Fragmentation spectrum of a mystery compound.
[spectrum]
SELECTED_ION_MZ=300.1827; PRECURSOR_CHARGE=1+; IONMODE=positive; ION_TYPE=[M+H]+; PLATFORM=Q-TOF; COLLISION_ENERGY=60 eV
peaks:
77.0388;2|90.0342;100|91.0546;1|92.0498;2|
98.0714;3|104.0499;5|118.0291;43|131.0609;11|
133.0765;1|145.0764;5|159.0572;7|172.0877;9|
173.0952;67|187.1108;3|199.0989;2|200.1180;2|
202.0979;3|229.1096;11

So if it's [M+H]+, the molecule itself is 300.1827 - 1.0073 = 299.1754 Da.
My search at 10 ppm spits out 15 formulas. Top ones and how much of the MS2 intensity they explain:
C13H22FN5O2 -1.1 ppm, 44%
C16H21N5O +2.7 ppm, 100%
C14H26N3O2P -2.8 ppm, 48%
Record: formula C16H21N5O; mass accuracy +2.7 ppm; RDBE 9; chosen by fragment support.
The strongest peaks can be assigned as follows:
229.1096 C12H13N4O+, loss of C4H9N
173.0952 C12H13O+, loss of C4H9N5
172.0877 C10H10N3+, loss of C6H12N2O
159.0572 C9H7N2O+, loss of C7H15N3
131.0609 C8H7N2+, loss of C8H15N3O
118.0291 C7H4NO+, loss of C9H18N4
90.0342 C6H4N+, loss of C10H18N4O
Bond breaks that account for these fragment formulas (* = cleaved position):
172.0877 *c1ccc(-n2nc(C)nc2C)cc1
These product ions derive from Cc1nc(C)n(-c2ccc(C(=O)N3CCNC(C)C3)cc2)n1, molecular formula C16H21N5O.
